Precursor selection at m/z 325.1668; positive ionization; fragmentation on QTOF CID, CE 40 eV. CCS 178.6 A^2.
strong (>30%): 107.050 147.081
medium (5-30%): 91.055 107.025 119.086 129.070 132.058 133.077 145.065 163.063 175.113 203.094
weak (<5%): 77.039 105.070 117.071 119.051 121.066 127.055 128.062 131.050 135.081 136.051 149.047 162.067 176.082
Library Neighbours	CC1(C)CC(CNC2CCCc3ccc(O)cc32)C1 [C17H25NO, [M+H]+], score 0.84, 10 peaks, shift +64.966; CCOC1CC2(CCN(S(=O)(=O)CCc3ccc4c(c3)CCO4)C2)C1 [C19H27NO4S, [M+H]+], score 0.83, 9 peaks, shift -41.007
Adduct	[M+H]+
Neutral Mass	324.1586
Candidate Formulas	C18H20N4O2 (+2.8 ppm), C10H24N6O4S (+4.8 ppm), C12H25ClN4O4 (+9.5 ppm); 33 CHNOPSFCl formulas within 10 ppm
Formula	C18H20N4O2
Groups	benzene ring, pyrrolidine, pyrimidine
Name	2-(4-ethoxyphenyl)-1-{3-methyl-[1,2]oxazolo[5,4-d]pyrimidin-4-yl}pyrrolidine
Smiles	O(CC)c1ccc(C2CCCN2c2ncnc3onc(C)c23)cc1
